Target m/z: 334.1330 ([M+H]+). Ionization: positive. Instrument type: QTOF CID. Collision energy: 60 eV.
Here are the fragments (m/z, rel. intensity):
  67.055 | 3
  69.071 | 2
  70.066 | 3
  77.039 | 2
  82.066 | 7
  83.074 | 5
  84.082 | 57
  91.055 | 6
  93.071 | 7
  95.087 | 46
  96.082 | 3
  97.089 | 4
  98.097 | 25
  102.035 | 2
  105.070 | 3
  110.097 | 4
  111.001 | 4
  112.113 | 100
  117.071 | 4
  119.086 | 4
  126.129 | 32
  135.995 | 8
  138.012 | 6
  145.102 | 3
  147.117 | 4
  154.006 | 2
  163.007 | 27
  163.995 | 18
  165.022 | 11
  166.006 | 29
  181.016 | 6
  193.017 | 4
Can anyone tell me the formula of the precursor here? C17H21ClN3O2+
Which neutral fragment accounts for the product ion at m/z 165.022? C9H15NO2
Elemental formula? C17H20ClN3O2
Which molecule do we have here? 6-chloro-3-[2-(2-ethylpiperidin-1-yl)-2-oxoethyl]-3,4-dihydroquinazolin-4-one
2D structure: CCC1CCCCN1C(=O)Cn1cnc2ccc(Cl)cc2c1=O
